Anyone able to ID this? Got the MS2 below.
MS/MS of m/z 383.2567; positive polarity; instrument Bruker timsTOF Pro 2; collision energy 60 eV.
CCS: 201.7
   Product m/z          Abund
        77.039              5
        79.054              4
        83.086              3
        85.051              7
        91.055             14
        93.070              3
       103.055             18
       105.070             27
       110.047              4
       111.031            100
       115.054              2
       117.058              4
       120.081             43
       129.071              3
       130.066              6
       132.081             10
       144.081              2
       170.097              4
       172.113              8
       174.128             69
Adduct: [M+H]+
Formula: C21H30N6O
Smiles: O=C(Nc1ncn(C2CCCCC2)n1)NC(CN1CCCC1)c1ccccc1
